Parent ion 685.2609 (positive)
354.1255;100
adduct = [2M+Na]+
formula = C17H21N3O2S
precursor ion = C34H42N6NaO4S2+
instrument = Bruker timsTOF Pro 2
collision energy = stepped 20/40/60 eV
ccs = 265.4
